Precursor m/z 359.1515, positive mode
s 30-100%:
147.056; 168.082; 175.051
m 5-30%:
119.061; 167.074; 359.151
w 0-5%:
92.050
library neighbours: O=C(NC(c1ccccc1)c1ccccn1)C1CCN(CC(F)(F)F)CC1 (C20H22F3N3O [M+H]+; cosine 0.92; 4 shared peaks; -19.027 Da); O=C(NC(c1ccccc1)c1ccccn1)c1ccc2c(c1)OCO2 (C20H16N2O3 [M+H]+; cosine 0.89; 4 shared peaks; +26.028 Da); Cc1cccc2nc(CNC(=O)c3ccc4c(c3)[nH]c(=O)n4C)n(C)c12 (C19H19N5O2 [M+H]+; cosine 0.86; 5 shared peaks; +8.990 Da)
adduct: [M+H]+
formula: C21H18N4O2
smiles: Cn1c(=O)[nH]c2cc(C(=O)NC(c3ccccc3)c3ccccn3)ccc21
name: 1-methyl-2-oxo-N-[phenyl(pyridin-2-yl)methyl]-2,3-dihydro-1H-1,3-benzodiazole-5-carboxamide
instrument: Bruker timsTOF Pro 2
collision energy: stepped 20/40/60 eV
